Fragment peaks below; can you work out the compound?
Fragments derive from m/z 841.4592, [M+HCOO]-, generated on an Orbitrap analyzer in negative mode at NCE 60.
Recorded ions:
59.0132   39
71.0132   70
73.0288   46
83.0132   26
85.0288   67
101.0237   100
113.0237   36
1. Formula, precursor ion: C43H69O16-
2. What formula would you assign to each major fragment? 83.0132 C4H3O2-, 73.0288 C3H5O2-, 71.0132 C3H3O2-, 59.0132 C2H3O2-
3. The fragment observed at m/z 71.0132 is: C3H3O2-
4. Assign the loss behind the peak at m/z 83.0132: C39H66O14
5. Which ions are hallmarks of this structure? 59.0132 = acetate or sugar cross-ring ion
6. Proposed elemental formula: C42H68O14
7. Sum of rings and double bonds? 9
8. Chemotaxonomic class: Prenol lipids
9. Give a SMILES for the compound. CC1(C)CCC2(C(=O)OC3OC(CO)C(O)C(O)C3O)C(O)CC3(C)C(=CCC4C5(C)CCC(OC6OC(CO)C(O)C(O)C6O)C(C)(C)C5CCC43C)C2C1
10. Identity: Eclalbasaponin I
11. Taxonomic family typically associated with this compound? Asteraceae
